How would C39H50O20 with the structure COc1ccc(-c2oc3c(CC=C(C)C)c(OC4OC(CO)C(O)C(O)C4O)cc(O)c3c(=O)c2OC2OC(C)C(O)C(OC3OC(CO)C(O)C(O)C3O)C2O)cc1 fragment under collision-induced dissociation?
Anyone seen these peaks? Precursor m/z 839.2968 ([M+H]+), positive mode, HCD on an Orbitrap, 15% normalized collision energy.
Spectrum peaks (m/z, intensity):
m/e	Abundance	label
85.0279	24	C4H5O2+
97.0278	5	C5H5O2+
127.0384	12	C6H7O3+
129.0539	6	C6H9O3+
133.0490	4	C5H9O4+
145.0490	38	C6H9O4+
163.0597	15	C6H11O5+
179.0545	7	C6H11O6+
313.0702	6
369.1328	44	C21H21O6+
531.1855	100	C27H31O11+
677.2404	6	C33H41O15+
